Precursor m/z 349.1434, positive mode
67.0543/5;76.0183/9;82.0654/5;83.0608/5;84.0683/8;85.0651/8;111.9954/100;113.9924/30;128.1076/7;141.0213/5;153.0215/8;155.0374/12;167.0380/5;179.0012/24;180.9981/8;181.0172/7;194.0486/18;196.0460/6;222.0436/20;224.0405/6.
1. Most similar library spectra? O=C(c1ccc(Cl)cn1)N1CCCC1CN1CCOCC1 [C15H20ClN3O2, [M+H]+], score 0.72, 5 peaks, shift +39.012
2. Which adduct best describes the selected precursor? [M+H]+
3. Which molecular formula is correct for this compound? C17H21ClN4O2
4. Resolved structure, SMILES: O=c1cc(N2CCN(CC3CCCO3)CC2)nc2ccc(Cl)cn12
5. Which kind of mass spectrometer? Bruker timsTOF Pro 2
6. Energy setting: 60 eV
7. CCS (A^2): 188.8
